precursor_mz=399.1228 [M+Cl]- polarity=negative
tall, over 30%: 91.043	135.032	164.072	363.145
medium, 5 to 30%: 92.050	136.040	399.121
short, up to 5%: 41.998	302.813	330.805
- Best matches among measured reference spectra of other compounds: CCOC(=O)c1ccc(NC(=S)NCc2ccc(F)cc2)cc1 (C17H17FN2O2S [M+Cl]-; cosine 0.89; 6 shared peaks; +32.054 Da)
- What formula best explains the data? C20H20N4O3
- Which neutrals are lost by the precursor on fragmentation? ClH (hydrogen chloride) to 363.145
- Characteristic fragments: 41.998 = cyanate
- Functional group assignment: ester, urea, benzene ring, pyrazole
- Best-matching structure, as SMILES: CCOC(=O)c1ccc(NC(=O)NCc2ccc(-n3cccn3)cc2)cc1
- MS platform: Orbitrap ID-X, MSn scans merged into one pseudo-MS2
- Which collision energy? stepped or merged NCE 15/20/40/60
